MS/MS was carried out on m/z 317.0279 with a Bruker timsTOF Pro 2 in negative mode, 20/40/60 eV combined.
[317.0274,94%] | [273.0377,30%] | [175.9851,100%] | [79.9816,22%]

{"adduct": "[M-H]-", "neutral_mass": "318.0344", "formula": "C11H14N2O5S2", "precursor_ion": "C11H13N2O5S2-", "fragments": "273.0377 C10H13N2O3S2-, 175.9851 C5H6NO2S2-, 79.9816 H2NO2S-", "groups": "carboxylic acid, amide, sulfonamide, pyrrolidine, thiophene", "smiles": "Cc1sc(C(=O)N2CCC(C(=O)O)C2)cc1S(N)(=O)=O"}
